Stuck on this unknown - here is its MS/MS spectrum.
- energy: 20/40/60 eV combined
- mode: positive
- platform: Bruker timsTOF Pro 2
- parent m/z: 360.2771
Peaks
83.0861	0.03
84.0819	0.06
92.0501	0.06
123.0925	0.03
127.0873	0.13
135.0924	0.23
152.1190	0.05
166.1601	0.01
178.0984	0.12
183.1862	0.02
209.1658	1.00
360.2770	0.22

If [M+H]+ is correct, the neutral compound is 360.2771 - 1.0073 = 359.2698 Da.
Only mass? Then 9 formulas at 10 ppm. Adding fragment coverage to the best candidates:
C17H34FN5O2 +0.5 ppm, 73%
C18H38N3O2P -0.9 ppm, 73%
C20H33N5O +3.7 ppm, 96%
On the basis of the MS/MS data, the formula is C20H33N5O (+3.7 ppm; 7 rings and double bonds).
Observed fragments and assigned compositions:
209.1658 C12H21N2O+, loss of C8H13N3
178.0984 C9H12N3O+, loss of C11H22N2
135.0924 C8H11N2+, loss of C12H23N3O
127.0873 C6H11N2O+, loss of C14H23N3
84.0819 C5H10N+, loss of C15H24N4O; tetrahydropyridinium (piperidine type)
With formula C20H33N5O, the structure that explains the spectrum is C1CN(C2CCCCC2)CCC1NC(=O)NCc1cccnc1N(C)C.
